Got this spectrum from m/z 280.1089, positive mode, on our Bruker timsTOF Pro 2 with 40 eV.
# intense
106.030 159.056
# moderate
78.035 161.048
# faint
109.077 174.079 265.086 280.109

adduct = [M+H]+
neutral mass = 279.1008
fragments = 265.086 C15H11N3O2+, 159.056 C9H7N2O+, 106.030 C6H4NO+, 78.035 C5H4N+
formula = C16H13N3O2
rdbe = 12
smiles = c1ccnc2c(OC)ccc(NC(=O)c3cccnc3)c12
